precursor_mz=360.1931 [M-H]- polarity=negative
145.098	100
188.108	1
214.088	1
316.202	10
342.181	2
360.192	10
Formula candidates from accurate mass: C19H27N3O4 (+0.6 ppm), C20H28FN3S (+4.4 ppm), C14H25F2N7O2 (-9.4 ppm); 36 CHNOPSFCl formulas within 10 ppm. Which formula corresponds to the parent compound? C19H27N3O4. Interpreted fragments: 316.202 C18H26N3O2-; 145.098 C6H13N2O2-. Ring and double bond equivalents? 8. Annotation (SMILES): O=C1C(C(=O)N(CCN(C)C)CC(=O)O)CCN1c1ccc(C)c(C)c1. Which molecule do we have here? 2-{N-[2-(dimethylamino)ethyl]-1-[1-(3,4-dimethylphenyl)-2-oxopyrrolidin-3-yl]formamido}acetic acid. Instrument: Bruker timsTOF Pro 2. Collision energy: 20/40/60 eV combined. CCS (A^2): 213.7.
